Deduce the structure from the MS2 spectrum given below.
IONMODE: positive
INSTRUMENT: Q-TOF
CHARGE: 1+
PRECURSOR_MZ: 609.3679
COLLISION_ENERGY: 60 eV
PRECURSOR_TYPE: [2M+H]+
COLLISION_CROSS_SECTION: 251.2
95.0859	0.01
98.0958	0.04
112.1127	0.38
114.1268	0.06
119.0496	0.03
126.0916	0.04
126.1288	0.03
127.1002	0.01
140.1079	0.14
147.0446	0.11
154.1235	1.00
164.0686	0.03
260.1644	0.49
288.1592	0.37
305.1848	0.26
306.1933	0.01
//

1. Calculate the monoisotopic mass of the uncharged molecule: 304.1787
2. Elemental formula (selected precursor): C34H49N4O6+
3. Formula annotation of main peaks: 305.1848 C17H25N2O3+; 288.1592 C17H22NO3+; 260.1644 C16H22NO2+; 154.1235 C9H16NO+; 112.1127 C7H14N+
4. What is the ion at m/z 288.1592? C17H22NO3+
5. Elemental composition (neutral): C17H24N2O3
6. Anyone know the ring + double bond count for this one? 7
7. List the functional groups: amide; benzene ring
8. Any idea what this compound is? 2-{4-[2-(4-methylazepan-1-yl)-2-oxoethoxy]phenyl}acetamide
9. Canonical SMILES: CC1CCCN(C(=O)COc2ccc(CC(N)=O)cc2)CC1
